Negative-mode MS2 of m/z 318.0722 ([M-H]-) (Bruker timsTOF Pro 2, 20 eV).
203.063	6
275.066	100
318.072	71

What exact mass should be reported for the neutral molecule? 319.0791. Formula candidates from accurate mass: C15H11F6N (-0.3 ppm), C15H14FN3O2S (+1.3 ppm), C12H12F3N3O4 (+4.7 ppm), C10H9N9O4 (+5.4 ppm); 63 CHNOPSFCl formulas within 10 ppm. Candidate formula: C15H14FN3O2S. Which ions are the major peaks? 275.066 C14H12FN2OS-. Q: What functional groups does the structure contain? amide, benzene ring, thiazole, aryl fluoride. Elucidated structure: c1(CC(N)=O)csc(NC(=O)C2(c3ccc(F)cc3)CC2)n1. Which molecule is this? N-[4-(carbamoylmethyl)-1,3-thiazol-2-yl]-1-(4-fluorophenyl)cyclopropane-1-carboxamide.
